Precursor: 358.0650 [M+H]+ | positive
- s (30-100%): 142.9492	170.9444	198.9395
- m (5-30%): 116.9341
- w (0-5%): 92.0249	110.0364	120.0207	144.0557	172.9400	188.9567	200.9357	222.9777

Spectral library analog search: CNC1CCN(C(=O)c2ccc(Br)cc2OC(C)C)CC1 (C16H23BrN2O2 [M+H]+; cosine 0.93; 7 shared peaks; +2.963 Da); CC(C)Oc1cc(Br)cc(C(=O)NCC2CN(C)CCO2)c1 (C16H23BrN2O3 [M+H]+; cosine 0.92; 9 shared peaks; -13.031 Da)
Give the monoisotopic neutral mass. 357.0576
Suggest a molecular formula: C15H20BrNO4
Elemental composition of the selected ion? C15H21BrNO4+
Structural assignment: c1c(Br)ccc(C(=O)NC(C)C(C)C(=O)O)c1OC(C)C
Compound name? 3-{[4-bromo-2-(propan-2-yloxy)phenyl]formamido}-2-methylbutanoic acid
MS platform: Bruker timsTOF Pro 2
Energy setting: 60 eV
CCS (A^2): 175.3
